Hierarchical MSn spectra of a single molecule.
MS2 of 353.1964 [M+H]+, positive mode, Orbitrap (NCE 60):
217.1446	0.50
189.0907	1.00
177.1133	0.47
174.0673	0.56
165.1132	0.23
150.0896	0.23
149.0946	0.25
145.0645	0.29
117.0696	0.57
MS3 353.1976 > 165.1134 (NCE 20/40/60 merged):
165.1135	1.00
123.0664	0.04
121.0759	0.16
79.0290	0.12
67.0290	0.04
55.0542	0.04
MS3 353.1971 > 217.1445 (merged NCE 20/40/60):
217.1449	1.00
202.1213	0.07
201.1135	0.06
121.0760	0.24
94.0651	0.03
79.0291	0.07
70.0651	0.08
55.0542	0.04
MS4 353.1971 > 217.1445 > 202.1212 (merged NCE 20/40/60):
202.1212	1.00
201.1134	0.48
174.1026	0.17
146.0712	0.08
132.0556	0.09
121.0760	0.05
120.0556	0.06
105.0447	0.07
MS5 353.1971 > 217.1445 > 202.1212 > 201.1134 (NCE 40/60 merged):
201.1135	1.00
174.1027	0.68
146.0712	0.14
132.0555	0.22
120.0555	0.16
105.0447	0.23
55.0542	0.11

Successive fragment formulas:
C20H25N4O2+ -(C12H12O2)-> C8H13N4+
C20H25N4O2+ -(C8H8O2)-> C12H17N4+ -(CH3)-> C11H14N4+ -(H)-> C11H13N4+
Give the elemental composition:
C20H24N4O2
What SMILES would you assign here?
c1nc(N2CCCC2)cc(N2CCCC2c2ccc3c(c2)OCCO3)n1
